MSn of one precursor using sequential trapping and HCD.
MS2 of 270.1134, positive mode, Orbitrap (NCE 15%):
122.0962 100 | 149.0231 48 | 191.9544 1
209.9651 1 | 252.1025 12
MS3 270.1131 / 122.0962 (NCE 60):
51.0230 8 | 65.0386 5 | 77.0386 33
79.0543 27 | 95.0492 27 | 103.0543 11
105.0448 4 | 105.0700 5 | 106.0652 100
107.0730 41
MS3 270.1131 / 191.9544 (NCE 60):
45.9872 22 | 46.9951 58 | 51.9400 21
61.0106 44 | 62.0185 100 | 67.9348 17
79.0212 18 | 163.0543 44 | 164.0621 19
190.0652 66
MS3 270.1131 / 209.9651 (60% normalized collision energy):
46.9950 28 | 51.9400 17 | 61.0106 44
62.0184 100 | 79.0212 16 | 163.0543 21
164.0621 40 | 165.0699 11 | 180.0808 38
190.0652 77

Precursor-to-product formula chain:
C16H16NO3+, minus C8H4O3 gives C8H12N+
Ionized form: [M+H]+
Candidate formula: C16H15NO3
Which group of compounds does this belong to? Anilides
Deduced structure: Cc1cccc(C)c1NC(=O)c1ccccc1C(=O)O
Identified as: Ftaxilide
